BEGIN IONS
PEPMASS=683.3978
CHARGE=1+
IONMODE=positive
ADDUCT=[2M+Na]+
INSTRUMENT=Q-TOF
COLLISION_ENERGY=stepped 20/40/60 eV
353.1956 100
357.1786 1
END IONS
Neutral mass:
330.2056
Proposed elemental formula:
C18H26N4O2
